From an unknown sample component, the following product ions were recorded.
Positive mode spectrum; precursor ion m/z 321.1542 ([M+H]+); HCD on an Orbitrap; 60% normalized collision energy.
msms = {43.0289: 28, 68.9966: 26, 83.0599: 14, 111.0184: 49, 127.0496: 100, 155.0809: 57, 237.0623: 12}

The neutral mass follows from [M+H]+ as 321.1542 - 1.0073 = 320.1469 Da.
Taking C15H20N4O4 from the 17 candidates at 5 ppm (-4.8 ppm error, RDBE 8).
My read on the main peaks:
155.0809 C7H11N2O2+, loss of C8H10N2O2
127.0496 C5H7N2O2+, loss of C10H14N2O2
83.0599 C4H7N2+, loss of C11H14N2O4
Rough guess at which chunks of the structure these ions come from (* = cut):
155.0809 *n1ncc(C(=O)OCC)c1C
127.0496 *OC(=O)c1cnn(*)c1C
83.0599 *c1cnn(*)c1C
Conclusion: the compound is CCOC(=O)c1cnn(-c2nc(OCC)cc(OCC)n2)c1C, formula C15H20N4O4.
